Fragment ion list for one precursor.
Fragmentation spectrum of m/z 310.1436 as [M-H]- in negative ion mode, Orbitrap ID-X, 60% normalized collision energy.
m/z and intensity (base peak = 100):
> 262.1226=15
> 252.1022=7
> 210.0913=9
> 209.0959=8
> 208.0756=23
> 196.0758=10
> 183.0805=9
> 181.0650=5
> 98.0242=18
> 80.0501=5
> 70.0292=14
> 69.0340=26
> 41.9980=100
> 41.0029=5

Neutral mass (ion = [M-H]-): 310.1436 + 1.0073 = 311.1509 Da.
Candidates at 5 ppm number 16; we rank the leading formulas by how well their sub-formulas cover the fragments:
C11H25N3O5S -2.0 ppm, 100%
C9H19F2N7O3 -2.8 ppm, 100%
C19H21NO3 -4.1 ppm, 100%
C10H23FN5O3P -4.4 ppm, 100%
C12H18FN7O2 +0.9 ppm, 94%
Tie-break: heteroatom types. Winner C19H21NO3 (-4.1 ppm, RDBE 10); runner-up C11H25N3O5S needs more element kinds.
Peak-by-peak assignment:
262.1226 C18H16NO-, loss of CH4O2
208.0756 C14H10NO-, loss of C5H10O2
196.0758 C13H10NO-, loss of C6H10O2
98.0242 C4H4NO2-, loss of C15H16O
70.0292 C3H4NO-, loss of C16H16O2
69.0340 C4H5O-, loss of C15H15NO2
41.9980 CNO-, loss of C18H20O2; cyanate
Fragment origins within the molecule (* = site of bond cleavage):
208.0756 *CNC(=O)c1ccc(-c2ccccc2)cc1
196.0758 *NC(=O)c1ccc(-c2ccccc2)cc1
69.0340 *CCOCC*
The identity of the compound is O=C(NCC1(O)CCOCC1)c1ccc(-c2ccccc2)cc1, formula C19H21NO3.
